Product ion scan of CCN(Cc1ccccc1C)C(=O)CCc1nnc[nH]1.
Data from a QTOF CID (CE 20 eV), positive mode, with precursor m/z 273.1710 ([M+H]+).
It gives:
273.171 / 132 = C15H21N4O+
228.114 / 59 = C13H14N3O+
150.128 / 53 = C10H16N+
124.051 / 54 = C5H6N3O+
105.070 / 999 = C8H9+
Ion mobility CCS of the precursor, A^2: 167.6
